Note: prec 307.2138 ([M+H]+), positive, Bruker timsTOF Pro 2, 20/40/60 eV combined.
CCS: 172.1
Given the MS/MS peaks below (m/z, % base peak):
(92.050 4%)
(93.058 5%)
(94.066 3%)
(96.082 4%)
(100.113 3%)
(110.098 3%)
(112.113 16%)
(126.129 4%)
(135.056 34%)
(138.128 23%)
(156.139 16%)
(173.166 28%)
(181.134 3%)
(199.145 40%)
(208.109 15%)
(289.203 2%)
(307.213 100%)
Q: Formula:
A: C16H26N4O2
Q: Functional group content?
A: alcohol; tertiary amine; urea; pyridine; piperidine
Q: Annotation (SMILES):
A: CC1CCN(CC(O)CNC(=O)NCc2ccncc2)CC1
